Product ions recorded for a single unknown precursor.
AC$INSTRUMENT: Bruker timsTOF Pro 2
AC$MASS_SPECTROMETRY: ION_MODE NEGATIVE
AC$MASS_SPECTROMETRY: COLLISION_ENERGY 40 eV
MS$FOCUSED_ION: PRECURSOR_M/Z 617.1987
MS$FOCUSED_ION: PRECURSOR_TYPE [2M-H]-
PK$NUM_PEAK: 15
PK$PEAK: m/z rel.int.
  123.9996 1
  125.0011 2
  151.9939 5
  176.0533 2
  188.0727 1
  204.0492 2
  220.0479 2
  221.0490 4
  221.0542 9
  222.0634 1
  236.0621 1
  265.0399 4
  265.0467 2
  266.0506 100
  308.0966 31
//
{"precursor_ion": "C30H37N2O8S2-", "formula": "C15H19NO4S", "groups": "carboxylic acid; amide; benzene ring; pyrrolidine", "smiles": "N1(C(=O)c2ccc(S(=O)C(C)C)cc2)CCCC1C(=O)O"}
